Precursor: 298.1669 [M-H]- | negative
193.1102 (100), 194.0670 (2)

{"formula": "C16H21N5O", "name": "3-{1-[2-(pyridin-2-yl)ethyl]piperidin-3-yl}-1H-pyrazole-5-carboxamide", "smiles": "NC(=O)c1cc(C2CCCN(CCc3ccccn3)C2)n[nH]1", "instrument": "Bruker timsTOF Pro 2", "collision_energy": "20 eV", "ccs": "172.1"}
